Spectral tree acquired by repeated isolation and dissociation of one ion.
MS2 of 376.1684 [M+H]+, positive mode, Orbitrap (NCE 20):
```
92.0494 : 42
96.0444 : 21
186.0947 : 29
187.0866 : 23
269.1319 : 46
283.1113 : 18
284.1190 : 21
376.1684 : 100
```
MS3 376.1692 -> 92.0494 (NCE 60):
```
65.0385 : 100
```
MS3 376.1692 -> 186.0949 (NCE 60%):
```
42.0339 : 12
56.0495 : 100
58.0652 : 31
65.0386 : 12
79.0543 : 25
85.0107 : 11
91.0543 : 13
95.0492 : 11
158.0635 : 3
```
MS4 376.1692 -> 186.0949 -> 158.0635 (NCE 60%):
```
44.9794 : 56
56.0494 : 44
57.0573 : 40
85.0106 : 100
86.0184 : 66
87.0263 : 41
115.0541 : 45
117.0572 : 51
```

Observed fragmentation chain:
C19H26N3O3S+ -(C13H20N2O3S)-> C6H6N+
Q: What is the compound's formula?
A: C19H25N3O3S
Q: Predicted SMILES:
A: Cc1nocc1CN1CCOC2(CCS(=O)(=Nc3ccccc3)CC2)C1
